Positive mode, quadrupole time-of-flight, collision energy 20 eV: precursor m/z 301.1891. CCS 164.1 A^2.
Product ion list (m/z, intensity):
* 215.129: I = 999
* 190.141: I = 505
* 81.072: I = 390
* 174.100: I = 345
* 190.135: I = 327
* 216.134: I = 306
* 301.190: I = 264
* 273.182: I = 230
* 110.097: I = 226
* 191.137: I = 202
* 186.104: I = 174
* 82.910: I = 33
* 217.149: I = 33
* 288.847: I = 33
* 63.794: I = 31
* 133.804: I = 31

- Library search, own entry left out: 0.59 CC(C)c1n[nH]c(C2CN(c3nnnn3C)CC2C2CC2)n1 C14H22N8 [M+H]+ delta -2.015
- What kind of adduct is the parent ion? [M+H]+
- Molecular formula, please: C14H20N8
- Annotate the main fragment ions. 215.129 C12H15N4+, 190.135 C11H16N3+, 81.072 C6H9+
- Key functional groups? pyrrolidine
- 2D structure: Cn1nnnc1N1CC(c2nc(C3CC3)n[nH]2)C(C2CC2)C1
